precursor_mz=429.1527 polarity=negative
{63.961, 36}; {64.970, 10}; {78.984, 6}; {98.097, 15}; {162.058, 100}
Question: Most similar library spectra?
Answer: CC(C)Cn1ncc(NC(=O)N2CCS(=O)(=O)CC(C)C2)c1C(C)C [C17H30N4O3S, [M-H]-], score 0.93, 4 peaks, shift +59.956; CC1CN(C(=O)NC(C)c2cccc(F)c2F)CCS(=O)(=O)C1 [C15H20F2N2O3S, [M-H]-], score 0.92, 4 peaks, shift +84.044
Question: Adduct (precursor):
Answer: [M+HCOO]-
Question: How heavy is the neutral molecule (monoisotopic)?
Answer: 384.1541
Question: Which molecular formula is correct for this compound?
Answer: C18H28N2O3S2
Question: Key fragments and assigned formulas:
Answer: 162.058 C6H12NO2S-, 98.097 C6H12N-, 63.961 O2S-
Question: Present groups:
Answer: sulfone; urea; thiophene
Question: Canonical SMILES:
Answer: CC1CN(C(=O)NCC2(c3cccs3)CCCCC2)CCS(=O)(=O)C1
Question: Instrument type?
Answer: Bruker timsTOF Pro 2
Question: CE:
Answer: 60 eV
Question: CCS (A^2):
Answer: 209.3
